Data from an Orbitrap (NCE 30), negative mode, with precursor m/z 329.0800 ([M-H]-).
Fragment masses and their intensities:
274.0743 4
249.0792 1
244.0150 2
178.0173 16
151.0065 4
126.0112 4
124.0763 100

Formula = C16H15ClN4O2
Smiles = CC(C)(C)c1cc(C(=O)C(C#N)=NNc2cccc(Cl)c2)no1
Name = ESI-09
